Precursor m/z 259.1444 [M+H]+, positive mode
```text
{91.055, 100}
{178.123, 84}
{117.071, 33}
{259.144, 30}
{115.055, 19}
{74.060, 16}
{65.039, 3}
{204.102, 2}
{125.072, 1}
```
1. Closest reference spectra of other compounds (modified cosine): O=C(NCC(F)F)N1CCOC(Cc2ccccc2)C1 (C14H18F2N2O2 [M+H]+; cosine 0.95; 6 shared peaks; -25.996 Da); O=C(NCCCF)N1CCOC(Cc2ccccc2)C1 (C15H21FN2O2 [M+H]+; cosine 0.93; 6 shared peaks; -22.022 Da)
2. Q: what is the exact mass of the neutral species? 258.1368
3. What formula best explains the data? C15H18N2O2
4. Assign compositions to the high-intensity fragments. 178.123 C11H16NO+; 117.071 C9H9+; 115.055 C9H7+; 91.055 C7H7+; 74.060 C3H8NO+; 65.039 C5H5+
5. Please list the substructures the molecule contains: urea, benzene ring, morpholine, alkyne
6. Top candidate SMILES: C#CCNC(=O)N1CCOC(Cc2ccccc2)C1
7. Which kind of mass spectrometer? Bruker timsTOF Pro 2
8. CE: 20/40/60 eV combined
9. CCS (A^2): 156.4
